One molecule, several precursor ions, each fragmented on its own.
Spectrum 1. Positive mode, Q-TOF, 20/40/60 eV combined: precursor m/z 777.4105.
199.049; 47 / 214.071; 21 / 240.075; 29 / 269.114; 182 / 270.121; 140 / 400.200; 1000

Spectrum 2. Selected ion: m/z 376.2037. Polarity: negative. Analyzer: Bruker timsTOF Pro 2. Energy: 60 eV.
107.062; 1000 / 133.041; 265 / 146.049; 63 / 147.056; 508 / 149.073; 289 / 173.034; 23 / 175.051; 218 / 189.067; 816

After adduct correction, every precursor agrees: 377.2106 from 777.4105 as [2M+Na]+, 377.2110 from 376.2037 as [M-H]-.
1. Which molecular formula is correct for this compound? C23H27N3O2
2. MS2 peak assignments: from the [M-H]- precursor, 189.067 C10H9N2O2-, 149.073 C8H9N2O-, 147.056 C8H7N2O-, 133.041 C7H5N2O-, 107.062 C6H7N2-
3. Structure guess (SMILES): CC(=O)Nc1cccc(NC(=O)CN(C2CC2)C2CCCc3ccccc32)c1
